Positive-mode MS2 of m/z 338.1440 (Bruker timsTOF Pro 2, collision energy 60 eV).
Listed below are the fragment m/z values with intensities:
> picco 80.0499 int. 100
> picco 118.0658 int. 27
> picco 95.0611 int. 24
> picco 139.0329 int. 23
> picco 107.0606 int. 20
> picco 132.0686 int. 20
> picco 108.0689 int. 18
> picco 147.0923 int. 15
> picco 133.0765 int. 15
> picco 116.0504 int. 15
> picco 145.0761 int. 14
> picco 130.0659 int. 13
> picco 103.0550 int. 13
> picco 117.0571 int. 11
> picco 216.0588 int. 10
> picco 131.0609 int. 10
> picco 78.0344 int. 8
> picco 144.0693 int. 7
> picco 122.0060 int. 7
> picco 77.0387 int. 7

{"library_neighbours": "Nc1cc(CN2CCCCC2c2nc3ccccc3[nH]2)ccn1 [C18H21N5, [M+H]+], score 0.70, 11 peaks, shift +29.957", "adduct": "[M+H]+", "formula": "C18H19N5S", "smiles": "C=CCn1c(SCc2ccnc(N)c2)nnc1-c1ccccc1C"}
